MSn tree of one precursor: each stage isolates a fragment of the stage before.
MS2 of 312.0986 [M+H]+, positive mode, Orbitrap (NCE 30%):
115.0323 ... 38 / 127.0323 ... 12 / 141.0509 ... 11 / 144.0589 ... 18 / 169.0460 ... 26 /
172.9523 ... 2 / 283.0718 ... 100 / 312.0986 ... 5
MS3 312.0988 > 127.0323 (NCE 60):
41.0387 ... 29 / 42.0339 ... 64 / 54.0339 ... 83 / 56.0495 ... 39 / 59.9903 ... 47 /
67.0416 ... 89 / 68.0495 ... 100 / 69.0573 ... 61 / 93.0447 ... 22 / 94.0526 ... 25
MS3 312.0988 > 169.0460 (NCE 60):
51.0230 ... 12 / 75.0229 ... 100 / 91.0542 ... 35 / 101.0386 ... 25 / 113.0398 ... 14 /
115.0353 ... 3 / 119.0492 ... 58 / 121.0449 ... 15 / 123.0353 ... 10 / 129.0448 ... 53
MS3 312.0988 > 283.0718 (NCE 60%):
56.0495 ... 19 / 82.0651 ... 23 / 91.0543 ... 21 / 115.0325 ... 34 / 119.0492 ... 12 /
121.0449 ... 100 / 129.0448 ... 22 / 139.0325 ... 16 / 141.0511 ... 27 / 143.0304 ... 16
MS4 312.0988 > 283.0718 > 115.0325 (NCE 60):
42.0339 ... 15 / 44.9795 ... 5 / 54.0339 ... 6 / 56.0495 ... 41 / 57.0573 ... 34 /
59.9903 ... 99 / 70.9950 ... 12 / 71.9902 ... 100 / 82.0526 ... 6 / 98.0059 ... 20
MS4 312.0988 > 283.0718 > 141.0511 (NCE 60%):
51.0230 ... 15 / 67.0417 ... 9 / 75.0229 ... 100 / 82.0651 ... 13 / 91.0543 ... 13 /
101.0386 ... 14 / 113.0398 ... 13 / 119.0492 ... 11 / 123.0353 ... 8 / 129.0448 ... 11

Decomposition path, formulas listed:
C14H16F2N3OS+ -(C9H9F2NO)-> C5H7N2S+
C14H16F2N3OS+ -(C5H9N3S)-> C9H7F2O+
C14H16F2N3OS+ -(CH3N)-> C13H13F2N2OS+ -(C9H6F2O)-> C4H7N2S+
C14H16F2N3OS+ -(CH3N)-> C13H13F2N2OS+ -(C5H6N2OS)-> C8H7F2+
- MolecularFormula: C14H15F2N3OS
- SMILES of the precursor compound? NCCc1c[nH]c(=S)n1C1COc2c(F)cc(F)cc2C1
- Record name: Etamicastat
